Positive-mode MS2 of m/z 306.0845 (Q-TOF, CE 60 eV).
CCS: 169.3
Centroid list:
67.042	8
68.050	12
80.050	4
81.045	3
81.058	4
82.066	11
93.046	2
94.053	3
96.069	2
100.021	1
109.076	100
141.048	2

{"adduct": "[M+H]+", "formula": "C13H15N5S2", "smiles": "Cn1cncc1CCSc1nnc(-c2cccs2)n1C"}
